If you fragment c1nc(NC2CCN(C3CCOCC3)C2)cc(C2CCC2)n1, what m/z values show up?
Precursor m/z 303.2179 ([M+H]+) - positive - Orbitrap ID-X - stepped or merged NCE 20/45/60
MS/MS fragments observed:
S [> 30 %]: 303.2179 [C17H27N4O+]	275.1868 [C15H23N4O+]
M [5–30 %]: 174.1026 [C10H12N3+]	154.1225 [C9H16NO+]	110.0963 [C7H12N+]	82.0650 [C5H8N+]	70.0650 [C4H8N+]	67.0541 [C5H7+]
